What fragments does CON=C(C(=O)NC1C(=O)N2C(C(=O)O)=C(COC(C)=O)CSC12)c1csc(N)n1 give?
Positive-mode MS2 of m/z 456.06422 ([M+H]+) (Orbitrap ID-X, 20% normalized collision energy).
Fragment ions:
DOMINANT [over 30%]: 167.02765 [C7H7N2OS+]. INTERMEDIATE [5 to 30%]: 107.06026 112.02143 [C5H6NS+] 125.00408 [C4H3N3S+] 126.01205 [C4H4N3S+] 139.03250 140.01646 [C6H6NOS+] 152.01656 [C7H6NOS+] 156.02275 [C5H6N3OS+] 211.02861 [C7H7N4O2S+] 227.00638 [C7H7N4OS2+] 241.03999 249.02698 277.02179 285.01224 324.06018.
